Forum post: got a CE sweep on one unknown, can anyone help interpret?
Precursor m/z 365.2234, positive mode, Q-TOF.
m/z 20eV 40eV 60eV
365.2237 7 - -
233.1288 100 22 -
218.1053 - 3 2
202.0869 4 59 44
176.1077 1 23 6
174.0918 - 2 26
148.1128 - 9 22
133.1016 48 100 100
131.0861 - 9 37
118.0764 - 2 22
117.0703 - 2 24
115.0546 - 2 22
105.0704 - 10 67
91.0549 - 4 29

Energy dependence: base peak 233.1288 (C13H17N2O2+) at low CE -> 133.1016 (C10H13+) at high CE.
Which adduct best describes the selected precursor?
[M+H]+
Note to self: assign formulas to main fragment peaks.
233.1288 C13H17N2O2+, 202.0869 C12H12NO2+, 176.1077 C11H14NO+, 174.0918 C11H12NO+, 148.1128 C10H14N+, 133.1016 C10H13+, 131.0861 C10H11+, 118.0764 C9H10+
Neutral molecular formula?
C23H28N2O2
SMILES:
Cc1ccc(C)c(C(C)N(C)C(=O)c2ccc3c(c2)C(C)(C)C(=O)N3C)c1
